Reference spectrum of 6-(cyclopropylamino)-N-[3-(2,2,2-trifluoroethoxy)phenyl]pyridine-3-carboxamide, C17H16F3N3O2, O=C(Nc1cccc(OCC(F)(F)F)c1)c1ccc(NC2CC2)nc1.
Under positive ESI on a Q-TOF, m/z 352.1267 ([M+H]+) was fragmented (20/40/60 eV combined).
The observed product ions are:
mzs = np.array([352.1277,161.0715,133.0765,241.1212,121.0400,134.0838,254.0928,118.0536,106.0654,240.1136,119.0602,134.0602,78.0342,226.0977,268.1089,184.0641,201.1028,132.0686,148.0995])
intensities = np.array([100,36,11,10,9,8,7,6,4,4,4,4,3,3,3,2,2,2,2])
annotation = ["C17H17F3N3O2+","C9H9N2O+","C8H9N2+","","C6H5N2O+","C8H10N2+","C14H12N3O2+","","C7H8N+","C14H14N3O+","C7H7N2+","C8H8NO+","C5H4N+","C13H12N3O+","C15H14N3O2+","","C12H13N2O+","C8H8N2+",""]
Collision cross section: 180.0
